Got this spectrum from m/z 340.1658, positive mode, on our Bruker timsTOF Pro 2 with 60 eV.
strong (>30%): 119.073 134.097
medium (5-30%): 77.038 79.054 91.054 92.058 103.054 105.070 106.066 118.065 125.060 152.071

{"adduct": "[M+NH4]+", "neutral_mass": "322.1317", "candidate_formulas": "C19H18N2O3 (+0.7 ppm), C15H22F3O2P (+3.2 ppm), C11H19FN4O6 (+9.7 ppm); 50 CHNOPSFCl formulas within 10 ppm", "formula": "C19H18N2O3", "smiles": "CCOC(=O)C(NC(=O)c1cccc2cc[nH]c12)c1ccccc1", "name": "ethyl (2R)-2-[(1H-indol-7-yl)formamido]-2-phenylacetate"}
